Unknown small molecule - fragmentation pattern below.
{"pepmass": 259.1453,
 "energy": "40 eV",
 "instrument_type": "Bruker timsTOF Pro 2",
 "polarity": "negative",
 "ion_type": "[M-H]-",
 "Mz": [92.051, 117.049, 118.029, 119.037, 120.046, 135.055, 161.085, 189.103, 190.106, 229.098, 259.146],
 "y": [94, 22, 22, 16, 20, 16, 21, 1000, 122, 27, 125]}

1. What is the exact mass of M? 260.1525
2. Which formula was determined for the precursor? C15H19N2O2-
3. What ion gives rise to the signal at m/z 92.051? C6H6N-
4. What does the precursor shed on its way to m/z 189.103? C4H6O
5. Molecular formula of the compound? C15H20N2O2
6. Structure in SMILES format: CCCC(=O)Nc1ccc(C(=O)N2CCCC2)cc1
7. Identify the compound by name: N-[4-(pyrrolidine-1-carbonyl)phenyl]butanamide
